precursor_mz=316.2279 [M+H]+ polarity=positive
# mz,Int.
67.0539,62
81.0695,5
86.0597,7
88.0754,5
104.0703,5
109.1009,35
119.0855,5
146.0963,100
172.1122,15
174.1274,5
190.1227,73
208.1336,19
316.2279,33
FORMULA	C20H29NO2
FRAGMENTS	208.1336 C12H18NO2+; 190.1227 C12H16NO+; 172.1122 C12H14N+; 146.0963 C10H12N+; 109.1009 C8H13+; 104.0703 C4H10NO2+; 86.0597 C4H8NO+; 67.0539 C5H7+
CLASS	Organoheterocyclic compounds > Tetrahydroisoquinolines
GROUPS	alcohol; tertiary amine; benzene ring
SMILES	OC(COCC1CC2CCC1C2)CN1CCc2ccccc2C1
INSTRUMENT	Orbitrap ID-X
COLLISION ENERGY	NCE 45%
